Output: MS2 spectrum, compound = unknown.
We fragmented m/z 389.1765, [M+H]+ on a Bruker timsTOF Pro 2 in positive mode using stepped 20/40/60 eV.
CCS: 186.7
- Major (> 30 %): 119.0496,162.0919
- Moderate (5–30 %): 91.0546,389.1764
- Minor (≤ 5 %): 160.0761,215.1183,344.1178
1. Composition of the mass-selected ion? C18H25N6O2S+
2. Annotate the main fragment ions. 215.1183 C13H15N2O+, 162.0919 C10H12NO+, 119.0496 C8H7O+, 91.0546 C7H7+
3. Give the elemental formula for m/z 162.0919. C10H12NO+
4. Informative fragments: 91.0546 = benzyl/tropylium
5. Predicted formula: C18H24N6O2S
6. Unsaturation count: 10
7. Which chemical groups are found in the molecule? amide, tertiary amine, benzene ring, piperazine
8. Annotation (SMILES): CN(C)Cc1ccccc1C(=O)N1CCN(CC(=O)Nc2nncs2)CC1
